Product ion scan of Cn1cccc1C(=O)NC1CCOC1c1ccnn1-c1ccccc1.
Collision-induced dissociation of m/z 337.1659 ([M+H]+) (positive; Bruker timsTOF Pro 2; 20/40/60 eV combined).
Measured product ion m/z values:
80.050 5% (C5H6N+)
108.045 100% (C6H6NO+)
145.077 6% (C9H9N2+)
157.077 2% (C10H9N2+)
167.074 5% (C12H9N+)
168.081 5% (C12H10N+)
171.056 12% (C10H7N2O+)
193.098 7% (C10H13N2O2+)
195.093 5% (C13H11N2+)
212.119 14% (C13H14N3+)
213.103 24% (C13H13N2O+)
238.099 4% (C14H12N3O+)
256.109 3% (C14H14N3O2+)
264.114 4%
337.167 24% (C19H21N4O2+)
